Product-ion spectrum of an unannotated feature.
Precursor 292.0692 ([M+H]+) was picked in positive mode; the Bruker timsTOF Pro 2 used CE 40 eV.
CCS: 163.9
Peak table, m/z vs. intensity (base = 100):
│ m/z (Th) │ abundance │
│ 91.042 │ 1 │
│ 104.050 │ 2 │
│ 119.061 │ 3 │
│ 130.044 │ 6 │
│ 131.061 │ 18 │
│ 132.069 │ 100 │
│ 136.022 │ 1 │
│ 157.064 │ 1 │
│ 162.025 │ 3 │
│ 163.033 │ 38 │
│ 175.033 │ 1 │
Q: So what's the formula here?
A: C12H13N5S2
Q: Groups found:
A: aniline nitrogen, thioether, pyridine, imidazole
Q: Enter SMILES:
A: CN(C)c1nnc(SCc2cccc3nccn23)s1
